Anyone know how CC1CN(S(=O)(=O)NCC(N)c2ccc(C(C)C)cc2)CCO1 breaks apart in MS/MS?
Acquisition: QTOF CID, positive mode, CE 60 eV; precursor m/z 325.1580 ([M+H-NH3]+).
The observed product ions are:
Tall, >30%: 67.0418	91.0547	94.0529	98.0598	105.0695	117.0707	118.0656 | Medium, 5-30%: 70.0644	72.0812	77.0384	79.0543	82.0654	93.0449	100.0752	109.0110	117.0576	119.0851	121.0104	129.0693	146.0967
